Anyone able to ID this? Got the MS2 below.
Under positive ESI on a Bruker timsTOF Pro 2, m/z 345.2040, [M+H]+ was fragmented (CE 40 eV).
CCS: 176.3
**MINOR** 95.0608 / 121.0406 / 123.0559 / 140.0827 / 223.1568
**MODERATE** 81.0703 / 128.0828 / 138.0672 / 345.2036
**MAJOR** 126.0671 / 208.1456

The [M+H]+ assignment implies a neutral mass of 345.2040 - 1.0073 = 344.1967 Da.
Accurate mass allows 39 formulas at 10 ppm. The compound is C17H24N6O2 (+1.9 ppm, 9 rings plus double bonds).
Peak-by-peak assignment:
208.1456 C11H18N3O+, loss of C6H7N3O
138.0672 C6H8N3O+, loss of C11H17N3O
128.0828 C5H10N3O+, loss of C12H15N3O
126.0671 C5H8N3O+, loss of C12H17N3O
123.0559 C6H7N2O+, loss of C11H18N4O
121.0406 C6H5N2O+, loss of C11H20N4O
95.0608 C5H7N2+, loss of C12H18N4O2
81.0703 C6H9+, loss of C11H16N6O2
Substructure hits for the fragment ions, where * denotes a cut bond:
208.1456 *C1CCCCC1Cc1nn(C)c(=O)n1C
138.0672 *NC(=O)c1cnnc(C)c1
128.0828 *Cc1nn(C)c(=O)n1C
126.0671 *Cc1nn(C)c(=O)n1C
Correct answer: Cc1cc(C(=O)NC2CCCCC2Cc2nn(C)c(=O)n2C)cnn1 with formula C17H24N6O2
